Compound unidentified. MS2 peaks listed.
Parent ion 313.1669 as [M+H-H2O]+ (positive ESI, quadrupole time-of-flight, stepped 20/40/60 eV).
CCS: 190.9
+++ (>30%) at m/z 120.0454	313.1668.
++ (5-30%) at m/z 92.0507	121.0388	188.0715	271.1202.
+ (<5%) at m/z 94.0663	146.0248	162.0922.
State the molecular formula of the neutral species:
C17H22N4O3
What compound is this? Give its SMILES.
Cn1cnnc1C1CC(O)C(CNC(=O)COc2ccccc2)C1
